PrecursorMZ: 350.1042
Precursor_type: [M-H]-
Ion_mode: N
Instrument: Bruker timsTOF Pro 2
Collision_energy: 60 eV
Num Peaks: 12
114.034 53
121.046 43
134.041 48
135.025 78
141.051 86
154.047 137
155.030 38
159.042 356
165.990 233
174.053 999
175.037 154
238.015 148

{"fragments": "238.015 C8H7F3NO2S-, 159.042 C8H6F3-, 141.051 C8H7F2-, 121.046 C8H6F-", "formula": "C15H20F3NO3S", "groups": "alcohol; sulfonamide; benzene ring; trifluoromethyl", "smiles": "O=S(=O)(NC1CCC(CO)CC1)c1ccc(C)c(C(F)(F)F)c1"}
